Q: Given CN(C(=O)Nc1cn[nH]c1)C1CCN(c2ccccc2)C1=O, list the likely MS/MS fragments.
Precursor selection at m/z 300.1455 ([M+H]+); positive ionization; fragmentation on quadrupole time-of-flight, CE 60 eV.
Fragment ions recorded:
(70.065 78) [C4H8N+]; (77.039 155) [C6H5+]; (78.047 33) [C6H6+]; (79.055 65) [C6H7+]; (81.045 145) [C4H5N2+]; (82.041 88) [C3H4N3+]; (93.058 235) [C6H7N+]; (94.041 580) [C4H4N3+]; (95.061 100) [C5H7N2+]; (96.045 144) [C5H6NO+]; (96.058 23); (104.051 53) [C7H6N+]; (106.066 535) [C7H8N+]; (108.057 53) [C5H6N3+]; (110.036 999) [C4H4N3O+]; (120.057 71); (122.036 131) [C5H4N3O+]; (122.072 85); (130.065 23) [C9H8N+]; (150.067 33) [C7H8N3O+]
